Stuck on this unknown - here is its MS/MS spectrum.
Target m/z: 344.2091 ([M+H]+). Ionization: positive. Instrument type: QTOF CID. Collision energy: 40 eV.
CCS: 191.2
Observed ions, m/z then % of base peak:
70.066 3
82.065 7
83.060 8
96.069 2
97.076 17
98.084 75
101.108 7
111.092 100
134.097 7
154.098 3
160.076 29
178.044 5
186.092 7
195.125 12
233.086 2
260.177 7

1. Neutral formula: C18H25N5O2
2. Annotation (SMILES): N(C(=O)CN1CCN(Cc2nc(C)no2)CC1)c1cccc(C)c1C
